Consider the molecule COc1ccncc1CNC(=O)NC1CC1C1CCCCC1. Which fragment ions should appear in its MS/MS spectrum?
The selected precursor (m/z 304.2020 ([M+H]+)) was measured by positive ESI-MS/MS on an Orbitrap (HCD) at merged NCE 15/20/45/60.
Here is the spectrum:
304.2019 = 100 "C17H26N3O2+"
165.0659 = 98 "C8H9N2O2+"
139.0865 = 7 "C7H11N2O+"
123.0676 = 16 "C7H9NO+"
122.0599 = 32 "C7H8NO+"
110.0598 = 3 "C6H8NO+"
108.0441 = 7 "C6H6NO+"
94.0648 = 3 "C6H8N+"
92.0492 = 4 "C6H6N+"
